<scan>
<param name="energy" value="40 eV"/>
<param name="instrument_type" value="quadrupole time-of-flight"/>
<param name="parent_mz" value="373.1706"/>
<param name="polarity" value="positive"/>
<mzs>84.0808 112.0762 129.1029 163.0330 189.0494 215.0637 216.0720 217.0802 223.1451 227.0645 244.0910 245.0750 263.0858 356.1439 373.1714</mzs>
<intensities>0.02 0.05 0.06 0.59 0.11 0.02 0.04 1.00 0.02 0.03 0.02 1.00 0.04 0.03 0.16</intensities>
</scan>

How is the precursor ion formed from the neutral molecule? [M+H]+
Monoisotopic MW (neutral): 372.1620
Proposed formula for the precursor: C19H25N4O2S+
Assigned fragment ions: 245.0750 C13H13N2OS+; 217.0802 C12H13N2S+; 163.0330 C8H7N2S+
Characteristic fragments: 84.0808 = tetrahydropyridinium (piperidine type)
What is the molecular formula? C19H24N4O2S
Substructures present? amide, aniline nitrogen, benzene ring, piperidine, thiazole
Suggested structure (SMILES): N1(C(=O)C2CCN(c3nc4ccccc4s3)CC2)CCCC(C(N)=O)C1
